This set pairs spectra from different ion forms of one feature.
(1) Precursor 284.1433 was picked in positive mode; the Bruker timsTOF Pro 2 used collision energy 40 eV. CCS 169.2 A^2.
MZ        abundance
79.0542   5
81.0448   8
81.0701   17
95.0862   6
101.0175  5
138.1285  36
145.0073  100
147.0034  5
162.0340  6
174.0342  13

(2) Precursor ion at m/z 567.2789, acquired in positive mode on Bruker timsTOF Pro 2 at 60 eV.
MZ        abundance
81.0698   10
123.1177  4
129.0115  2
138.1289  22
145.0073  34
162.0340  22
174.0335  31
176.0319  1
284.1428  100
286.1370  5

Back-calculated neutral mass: 283.1360 from 284.1433 as [M+H]+, 283.1358 from 567.2789 as [2M+H]+.
{"formula": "C13H21N3O2S", "fragments": "from the [2M+H]+ precursor, 284.1428 C13H22N3O2S+; 145.0073 C4H5N2O2S+; 138.1289 C9H16N+; 123.1177 C9H15+; 81.0698 C6H9+", "smiles": "Cn1cnc(S(=O)(=O)N2CCC3(CCCCC3)C2)c1"}
